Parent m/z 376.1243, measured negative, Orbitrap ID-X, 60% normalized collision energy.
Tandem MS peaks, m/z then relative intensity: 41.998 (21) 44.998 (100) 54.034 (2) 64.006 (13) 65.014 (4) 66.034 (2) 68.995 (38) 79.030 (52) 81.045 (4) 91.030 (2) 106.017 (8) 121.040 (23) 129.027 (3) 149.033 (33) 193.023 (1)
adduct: [M+HCOO]-
neutral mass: 331.1256
formula: C13H16F3N5O2
groups: amide, methoxy, pyrazole, trifluoromethyl
smiles: COC(C(=O)NCc1cc(C(F)(F)F)nn1C)c1cnn(C)c1
